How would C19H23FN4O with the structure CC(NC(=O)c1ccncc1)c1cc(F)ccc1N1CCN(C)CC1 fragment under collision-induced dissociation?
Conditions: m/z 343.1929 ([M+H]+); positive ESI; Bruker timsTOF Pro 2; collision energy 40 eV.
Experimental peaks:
106.0298 461 C6H4NO+
136.0565 166 C8H7FN+
150.0720 217 C9H9FN+
163.0797 189 C10H10FN+
178.1036 999 C11H13FN+
195.1303 142 C11H16FN2+
206.1226 501 C12H15FN2+
221.1459 343 C13H18FN2+
